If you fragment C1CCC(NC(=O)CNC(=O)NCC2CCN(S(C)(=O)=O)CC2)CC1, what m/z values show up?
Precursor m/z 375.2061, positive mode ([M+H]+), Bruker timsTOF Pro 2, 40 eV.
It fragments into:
picco 75.0556 int. 19 (C2H7N2O+), picco 83.0859 int. 11 (C6H11+), picco 100.1123 int. 49 (C6H14N+)
picco 101.0347 int. 10 (C3H5N2O2+), picco 157.1339 int. 100 (C8H17N2O+), picco 176.0740 int. 15 (C7H14NO2S+)
picco 183.1129 int. 5 (C9H15N2O2+), picco 219.0809 int. 11
CCS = 191.3
